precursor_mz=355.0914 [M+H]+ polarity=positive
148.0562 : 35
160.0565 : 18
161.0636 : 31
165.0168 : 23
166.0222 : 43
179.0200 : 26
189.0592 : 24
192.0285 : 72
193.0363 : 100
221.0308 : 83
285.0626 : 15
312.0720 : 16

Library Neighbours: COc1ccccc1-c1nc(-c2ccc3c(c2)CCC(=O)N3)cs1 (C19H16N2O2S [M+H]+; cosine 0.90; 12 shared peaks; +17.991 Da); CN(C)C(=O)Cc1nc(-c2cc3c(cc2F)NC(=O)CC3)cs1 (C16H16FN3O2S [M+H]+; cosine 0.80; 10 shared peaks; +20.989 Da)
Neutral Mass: 354.0838
Candidate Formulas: C19H15FN2O2S (+0.8 ppm), C9H16F2N8OS2 (-4.3 ppm), C13H20ClFN2O4S (+7.0 ppm), C16H16ClF5O (+8.9 ppm); 123 CHNOPSFCl formulas within 10 ppm
Formula: C19H15FN2O2S
Fragments: 312.0720 C17H13FN2OS+, 193.0363 C10H8FNS+, 192.0285 C10H7FNS+, 179.0200 C9H6FNS+, 148.0562 C9H7FN+
Smiles: COc1ccccc1-c1nc(-c2cc3c(cc2F)NC(=O)CC3)cs1
Name: 7-fluoro-6-[2-(2-methoxyphenyl)-1,3-thiazol-4-yl]-1,2,3,4-tetrahydroquinolin-2-one
Instrument: Bruker timsTOF Pro 2
Collision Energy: 60 eV
Ccs: 180.3
